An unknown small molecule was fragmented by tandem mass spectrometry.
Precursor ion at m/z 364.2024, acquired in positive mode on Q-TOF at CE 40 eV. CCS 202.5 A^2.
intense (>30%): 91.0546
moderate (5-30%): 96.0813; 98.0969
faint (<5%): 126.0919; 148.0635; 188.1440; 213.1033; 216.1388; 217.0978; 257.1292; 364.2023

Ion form [M+H]+; neutral M computed as 364.2024 - 1.0073 = 363.1951.
Accurate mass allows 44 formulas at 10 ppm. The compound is C22H25N3O2 (+1.2 ppm, 12 rings plus double bonds).
Interpretation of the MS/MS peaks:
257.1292 C15H17N2O2+, loss of C7H9N
188.1440 C13H18N+, loss of C9H8N2O2
148.0635 C8H8N2O+, loss of C14H18NO
126.0919 C7H12NO+, loss of C15H14N2O
98.0969 C6H12N+, loss of C16H14N2O2
96.0813 C6H10N+, loss of C16H16N2O2
91.0546 C7H7+, loss of C15H19N3O2; benzyl/tropylium
Fragment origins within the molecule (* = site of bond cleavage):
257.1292 *CCC(C)(CC*)C(=O)Nc1ccc2c(c1)CC(=O)N2
188.1440 *C1(C)CCN(Cc2ccccc2)CC1
148.0635 *Nc1ccc2c(c1)CC(=O)N2
126.0919 *C(=O)C1(C)CCN(*)CC1
We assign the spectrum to 1-benzyl-4-methyl-N-(2-oxo-2,3-dihydro-1H-indol-5-yl)piperidine-4-carboxamide, formula C22H25N3O2, SMILES c1cc(NC(=O)C2(C)CCN(Cc3ccccc3)CC2)cc2c1NC(=O)C2.
